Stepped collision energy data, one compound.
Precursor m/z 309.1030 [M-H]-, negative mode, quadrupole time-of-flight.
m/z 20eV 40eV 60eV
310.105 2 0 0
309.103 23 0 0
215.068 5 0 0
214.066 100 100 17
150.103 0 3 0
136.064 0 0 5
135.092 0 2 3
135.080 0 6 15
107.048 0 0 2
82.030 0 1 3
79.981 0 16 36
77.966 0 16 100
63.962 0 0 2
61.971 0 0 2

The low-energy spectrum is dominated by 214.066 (C8H12N3O2S-), the high-energy spectrum by 77.966 (NO2S-).
Formula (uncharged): C13H18N4O3S
Compound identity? 2-methyl-N-[(5-methyl-1,2-oxazol-4-yl)methyl]-4,5,6,7-tetrahydro-2H-indazole-3-sulfonamide
Report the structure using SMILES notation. o1ncc(CNS(=O)(=O)c2c3c(nn2C)CCCC3)c1C
